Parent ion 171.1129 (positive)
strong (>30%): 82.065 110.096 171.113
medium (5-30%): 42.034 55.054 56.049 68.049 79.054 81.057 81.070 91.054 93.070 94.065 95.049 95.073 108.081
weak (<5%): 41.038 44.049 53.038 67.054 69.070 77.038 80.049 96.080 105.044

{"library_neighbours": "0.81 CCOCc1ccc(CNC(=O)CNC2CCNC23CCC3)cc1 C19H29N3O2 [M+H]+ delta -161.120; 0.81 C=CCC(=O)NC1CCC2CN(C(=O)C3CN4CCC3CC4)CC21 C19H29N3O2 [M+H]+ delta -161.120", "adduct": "[M+H]+", "neutral_mass": "170.1055", "formula": "C8H14N2O2", "fragments": "110.096 C7H12N+; 82.065 C5H8N+; 68.049 C4H6N+", "groups": "carboxylic acid; primary amine; tertiary amine; piperidine", "smiles": "NC1(C(=O)O)CN2CCC1CC2", "instrument": "Orbitrap ID-X", "collision_energy": "NCE 45%"}
